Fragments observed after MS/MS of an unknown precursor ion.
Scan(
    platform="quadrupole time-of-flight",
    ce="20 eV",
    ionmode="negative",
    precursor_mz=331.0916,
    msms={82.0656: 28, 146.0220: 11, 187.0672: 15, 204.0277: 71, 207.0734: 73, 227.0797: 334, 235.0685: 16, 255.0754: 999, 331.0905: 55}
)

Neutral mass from [M-H]-: 331.0916 + 1.0073 = 332.0989 Da.
Taking C14H15F3N2O4 from the 79 candidates at 10 ppm (+1.5 ppm error, RDBE 7).
Reading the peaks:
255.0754 C12H10F3N2O-, loss of C2H4O3
227.0797 C11H10F3N2-, loss of C3H4O4
Output: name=2-(methoxymethyl)-1-[5-(trifluoromethyl)pyridine-2-carbonyl]pyrrolidine-2-carboxylic acid; formula=C14H15F3N2O4; smiles=COCC1(C(=O)O)CCCN1C(=O)c1ccc(C(F)(F)F)cn1
